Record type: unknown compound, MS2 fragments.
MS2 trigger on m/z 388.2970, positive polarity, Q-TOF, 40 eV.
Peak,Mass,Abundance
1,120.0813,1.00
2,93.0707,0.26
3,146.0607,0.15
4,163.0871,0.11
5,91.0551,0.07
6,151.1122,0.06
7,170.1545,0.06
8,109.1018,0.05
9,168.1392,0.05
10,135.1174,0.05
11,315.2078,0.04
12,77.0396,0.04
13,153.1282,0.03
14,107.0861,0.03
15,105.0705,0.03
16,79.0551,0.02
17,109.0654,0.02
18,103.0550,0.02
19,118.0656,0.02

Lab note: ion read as [M+H]+, so M = 388.2970 - 1.0073 = 387.2897 Da.
Candidate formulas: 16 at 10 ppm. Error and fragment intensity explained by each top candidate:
C16H37N9S +1.2 ppm, 67%
C23H37N3O2 +3.0 ppm, 94%
C16H34FN9O +6.9 ppm, 78%
C28H37N -7.4 ppm, 69%
C19H33N9 +9.9 ppm, 69%
Formula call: C23H37N3O2 | +3.0 ppm | RDBE 7
Main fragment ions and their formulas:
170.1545 C10H20NO+, loss of C13H18N2O
163.0871 C9H11N2O+, loss of C14H27NO
151.1122 C10H15O+, loss of C13H23N3O
146.0607 C9H8NO+, loss of C14H30N2O
120.0813 C8H10N+, loss of C15H28N2O2
93.0707 C7H9+, loss of C16H29N3O2
91.0551 C7H7+, loss of C16H31N3O2; benzyl/tropylium
For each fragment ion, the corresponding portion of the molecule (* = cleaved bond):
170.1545 *NC1CCC2(CCOCC2)CC1
163.0871 *Cc1ccc(CNC(=O)N*)cc1
151.1122 *C1CCC2(CCOCC2)CC1
146.0607 *Cc1ccc(CNC(*)=O)cc1
Compound: CCN(CC)Cc1ccc(CNC(=O)NC2CCC3(CCOCC3)CC2)cc1; Formula: C23H37N3O2
